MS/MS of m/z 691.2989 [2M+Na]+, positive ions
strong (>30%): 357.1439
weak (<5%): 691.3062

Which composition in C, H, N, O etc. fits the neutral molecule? C18H18N6O. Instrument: Bruker timsTOF Pro 2. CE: 20 eV. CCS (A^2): 247.7.
